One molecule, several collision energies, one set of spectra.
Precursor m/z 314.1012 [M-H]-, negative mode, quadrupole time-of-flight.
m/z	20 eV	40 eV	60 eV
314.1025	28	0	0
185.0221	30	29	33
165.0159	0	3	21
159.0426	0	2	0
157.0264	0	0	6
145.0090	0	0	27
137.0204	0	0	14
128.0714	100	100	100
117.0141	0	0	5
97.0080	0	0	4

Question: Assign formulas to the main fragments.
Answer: 185.0221 C9H4F3O-; 165.0159 C9H3F2O-; 145.0090 C9H2FO-; 137.0204 C8H3F2-; 128.0714 C6H10NO2-
Question: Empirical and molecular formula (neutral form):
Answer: C15H16F3NO3
Question: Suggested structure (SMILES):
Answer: O=C(O)C1CCCN(C(=O)Cc2ccc(C(F)(F)F)cc2)C1
